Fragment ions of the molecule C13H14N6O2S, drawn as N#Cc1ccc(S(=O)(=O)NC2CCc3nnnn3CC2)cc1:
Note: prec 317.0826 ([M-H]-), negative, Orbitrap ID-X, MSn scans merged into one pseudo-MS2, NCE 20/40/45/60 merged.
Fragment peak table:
strong (>30%): 118.030 117.046 102.035
medium (5-30%): 90.035 116.051 317.083 50.004
weak (<5%): 165.997 89.027
